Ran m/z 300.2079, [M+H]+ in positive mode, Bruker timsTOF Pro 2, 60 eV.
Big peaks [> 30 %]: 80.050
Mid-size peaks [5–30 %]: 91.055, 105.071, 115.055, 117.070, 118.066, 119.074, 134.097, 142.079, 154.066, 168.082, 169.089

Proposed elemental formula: C18H25N3O. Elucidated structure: Cc1cccc(C(CNCc2cc[nH]c2)N2CCOCC2)c1.
